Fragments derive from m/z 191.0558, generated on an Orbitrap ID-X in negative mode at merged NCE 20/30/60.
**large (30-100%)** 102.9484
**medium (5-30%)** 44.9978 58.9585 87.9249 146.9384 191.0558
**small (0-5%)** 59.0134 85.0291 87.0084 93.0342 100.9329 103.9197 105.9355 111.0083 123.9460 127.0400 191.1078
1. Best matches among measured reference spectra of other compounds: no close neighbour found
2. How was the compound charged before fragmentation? [M-H]-
3. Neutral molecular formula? C7H12O6
4. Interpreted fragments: 85.0291 C4H5O2-, 44.9978 CHO2-
5. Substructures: carboxylic acid, alcohol
6. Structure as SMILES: O=C(O)C1(O)CC(O)C(O)C(O)C1
7. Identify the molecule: quinic acid
8. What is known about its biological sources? Vicia faba, Vaccinium macrocarpon, Punica granatum, among others
